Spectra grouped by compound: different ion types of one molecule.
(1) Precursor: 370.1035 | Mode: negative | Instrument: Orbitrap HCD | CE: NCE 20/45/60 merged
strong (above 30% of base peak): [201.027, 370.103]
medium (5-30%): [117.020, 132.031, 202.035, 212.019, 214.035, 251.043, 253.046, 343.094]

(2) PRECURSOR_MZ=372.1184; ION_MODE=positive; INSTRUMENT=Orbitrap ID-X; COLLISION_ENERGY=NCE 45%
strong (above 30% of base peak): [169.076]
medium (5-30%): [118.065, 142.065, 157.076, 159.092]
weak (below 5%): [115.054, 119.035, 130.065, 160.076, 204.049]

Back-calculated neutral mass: 371.1108 from 370.1035 as [M-H]-, 371.1111 from 372.1184 as [M+H]+.
formula	C17H12F3N7
fragments	from the [M-H]- precursor, 343.094 C16H10F3N6-; 214.035 C7H3F3N5-; 212.019 C7HF3N5-; 202.035 C6H3F3N5-
smiles	n1cc2c(n1-c1ccccc1)CN(c1nc(C(F)(F)F)nc3nc[nH]c13)C2
